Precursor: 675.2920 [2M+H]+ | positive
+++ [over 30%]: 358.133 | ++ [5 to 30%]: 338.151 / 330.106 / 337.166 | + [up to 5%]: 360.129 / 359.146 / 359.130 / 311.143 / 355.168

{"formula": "C19H19N3O3", "precursor_ion": "C38H39N6O6+", "instrument": "Bruker timsTOF Pro 2", "collision_energy": "20/40/60 eV combined", "ccs": "253.4"}
